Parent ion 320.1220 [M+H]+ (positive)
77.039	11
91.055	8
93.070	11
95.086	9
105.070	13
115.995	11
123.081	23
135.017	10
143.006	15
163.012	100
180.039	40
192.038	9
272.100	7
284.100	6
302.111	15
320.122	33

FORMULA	C13H16F3N3O3
SMILES	O=C(NC1CC(O)C12CCOCC2)c1nc[nH]c1C(F)(F)F
INSTRUMENT	Bruker timsTOF Pro 2
COLLISION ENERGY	stepped 20/40/60 eV
CCS	164.3
